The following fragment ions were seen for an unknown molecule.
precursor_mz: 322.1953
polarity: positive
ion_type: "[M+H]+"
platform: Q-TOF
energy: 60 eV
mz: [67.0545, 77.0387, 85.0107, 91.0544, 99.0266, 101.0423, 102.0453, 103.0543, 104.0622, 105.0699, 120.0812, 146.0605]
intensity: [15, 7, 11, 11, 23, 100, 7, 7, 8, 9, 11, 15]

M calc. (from [M+H]+): 322.1953 - 1.0073 = 321.1880 Da
10 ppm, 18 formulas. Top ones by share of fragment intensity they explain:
C17H27N3OS +1.7 ppm, 97%
C14H28FN3O2S -1.9 ppm, 70%
C15H32NO2PS -3.5 ppm, 70%
C10H24FN9S +6.5 ppm, 87%
Final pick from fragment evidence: C17H27N3OS, at +1.7 ppm, RDBE 6.
Annotated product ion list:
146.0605 C9H8NO+, loss of C8H20N2S
120.0812 C8H10N+, loss of C9H18N2OS
105.0699 C8H9+, loss of C9H19N3OS
104.0622 C8H8+, loss of C9H20N3OS
101.0423 C5H9S+, loss of C12H19N3O
99.0266 C5H7S+, loss of C12H21N3O
91.0544 C7H7+, loss of C10H21N3OS; benzyl/tropylium
85.0107 C4H5S+, loss of C13H23N3O
67.0545 C5H7+, loss of C12H21N3OS
Product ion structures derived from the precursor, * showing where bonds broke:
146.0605 *Cc1cccc(CNC(*)=O)c1
105.0699 *Cc1cccc(C*)c1
104.0622 *Cc1cccc(C*)c1
101.0423 *C1CCCSC1
The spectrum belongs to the C17H27N3OS compound CCN(C)Cc1cccc(CNC(=O)NC2CCCSC2)c1.
